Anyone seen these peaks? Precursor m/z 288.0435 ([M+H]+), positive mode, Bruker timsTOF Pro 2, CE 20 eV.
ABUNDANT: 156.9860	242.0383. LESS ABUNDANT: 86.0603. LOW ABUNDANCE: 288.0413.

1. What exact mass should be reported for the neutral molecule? 287.0361
2. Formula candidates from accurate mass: C12H11ClFNO4 (+0.6 ppm), C8H10ClN7OS (+2.1 ppm), C7H12Cl2FN5O2 (+3.5 ppm), C18H6FNO2 (-7.1 ppm), C9H11ClN5O2P (+8.1 ppm); 47 CHNOPSFCl formulas within 10 ppm
3. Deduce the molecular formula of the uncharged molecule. C12H11ClFNO4
4. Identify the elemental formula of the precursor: C12H12ClFNO4+
5. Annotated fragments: 242.0383 C11H10ClFNO2+, 156.9860 C7H3ClFO+, 86.0603 C4H8NO+
6. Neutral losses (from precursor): CH2O2 (formic acid (or H2O + CO)) to 242.0383
7. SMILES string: O=C(O)C1COCCN1C(=O)c1cc(Cl)ccc1F
